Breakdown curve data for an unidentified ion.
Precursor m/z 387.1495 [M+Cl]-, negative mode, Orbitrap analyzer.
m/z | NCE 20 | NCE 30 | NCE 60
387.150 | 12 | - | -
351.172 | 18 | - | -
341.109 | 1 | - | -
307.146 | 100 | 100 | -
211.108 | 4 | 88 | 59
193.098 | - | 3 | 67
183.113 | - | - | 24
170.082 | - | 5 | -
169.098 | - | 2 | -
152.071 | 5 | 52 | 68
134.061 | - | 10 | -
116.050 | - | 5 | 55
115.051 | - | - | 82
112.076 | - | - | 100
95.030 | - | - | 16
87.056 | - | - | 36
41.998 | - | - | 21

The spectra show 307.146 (C16H20FN2O3-) as the strongest signal at low energy, with 112.076 (C6H10NO-) taking its place at high energy.
fragments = 351.172 C18H24FN2O4-; 307.146 C16H20FN2O3-; 211.108 C10H15N2O3-; 193.098 C10H13N2O2-; 183.113 C9H15N2O2-; 152.071 C8H10NO2-; 134.061 C8H8NO-; 116.050 C8H6N-
formula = C18H25FN2O4
smiles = C(NC(=O)C(NC(=O)C1CCCC1)C(C)O)C(O)c1ccccc1F
